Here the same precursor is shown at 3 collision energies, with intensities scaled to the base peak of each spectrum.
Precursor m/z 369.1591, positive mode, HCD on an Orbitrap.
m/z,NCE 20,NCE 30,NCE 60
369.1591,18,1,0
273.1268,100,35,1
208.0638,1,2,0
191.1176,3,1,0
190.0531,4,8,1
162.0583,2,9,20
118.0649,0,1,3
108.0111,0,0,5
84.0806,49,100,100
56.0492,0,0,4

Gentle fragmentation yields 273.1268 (C12H21N2O3S+) as the main ion, while stronger fragmentation makes 84.0806 (C5H10N+) the main ion.
{"adduct": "[M+H]+", "fragments": "273.1268 C12H21N2O3S+; 162.0583 C6H12NO2S+; 84.0806 C5H10N+", "formula": "C16H24N4O4S", "smiles": "CS(=O)(=O)N1CCC(C(=O)N2CCCC(Oc3cnccn3)C2)CC1"}
